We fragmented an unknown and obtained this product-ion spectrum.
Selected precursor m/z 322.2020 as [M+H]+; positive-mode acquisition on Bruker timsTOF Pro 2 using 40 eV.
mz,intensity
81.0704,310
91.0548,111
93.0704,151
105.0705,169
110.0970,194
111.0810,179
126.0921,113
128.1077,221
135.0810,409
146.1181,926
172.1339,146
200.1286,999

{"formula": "C18H27NO4", "groups": "amide; alcohol; benzene ring; pyrrolidine", "name": "3-(3,4-dimethylphenoxy)-1-[3-(2-hydroxyethyl)-4-(hydroxymethyl)pyrrolidin-1-yl]propan-1-one", "smiles": "Cc1ccc(OCCC(=O)N2CC(CO)C(CCO)C2)cc1C"}
